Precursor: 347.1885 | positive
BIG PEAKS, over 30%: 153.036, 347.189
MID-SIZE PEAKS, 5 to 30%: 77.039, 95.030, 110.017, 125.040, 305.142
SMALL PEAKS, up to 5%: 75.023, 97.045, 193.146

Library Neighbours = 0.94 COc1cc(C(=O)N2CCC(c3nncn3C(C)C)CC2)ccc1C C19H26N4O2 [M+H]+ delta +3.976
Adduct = [M+H]+
Neutral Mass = 346.1805
Candidate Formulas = C13H26F4N4S (-0.6 ppm), C19H27N2O2P (+0.6 ppm), C18H23FN4O2 (+2.1 ppm); 46 CHNOPSFCl formulas within 10 ppm
Formula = C18H23FN4O2
Fragments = 305.142 C15H18FN4O2+, 153.036 C8H6FO2+, 125.040 C7H6FO+
Neutral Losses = C3H6 (propene) to 305.142
Groups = amide; methoxy; benzene ring; piperidine; aryl fluoride
Smiles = COc1cc(C(=O)N2CCC(c3nncn3C(C)C)CC2)ccc1F
Instrument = Bruker timsTOF Pro 2
Collision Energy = stepped 20/40/60 eV
Ccs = 183.1
